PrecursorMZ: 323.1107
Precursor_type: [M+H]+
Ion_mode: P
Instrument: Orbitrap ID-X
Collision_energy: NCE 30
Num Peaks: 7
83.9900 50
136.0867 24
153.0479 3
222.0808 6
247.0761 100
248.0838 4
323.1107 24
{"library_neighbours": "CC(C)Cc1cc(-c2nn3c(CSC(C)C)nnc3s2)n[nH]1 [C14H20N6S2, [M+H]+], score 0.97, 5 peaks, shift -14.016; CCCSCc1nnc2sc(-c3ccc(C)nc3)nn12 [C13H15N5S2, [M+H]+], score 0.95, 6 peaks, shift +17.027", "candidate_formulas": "C13H18N6S2 (0.0 ppm), C15H13F3N4O (-2.2 ppm), C11H22Cl2F2N2O2 (+2.4 ppm); 31 CHNOPSFCl formulas within 5 ppm", "formula": "C13H18N6S2", "precursor_ion": "C13H19N6S2+", "fragments": "248.0838 C10H12N6S+; 247.0761 C10H11N6S+", "smiles": "CC(C)c1cc(-c2nn3c(CSCCC)nnc3s2)n[nH]1"}
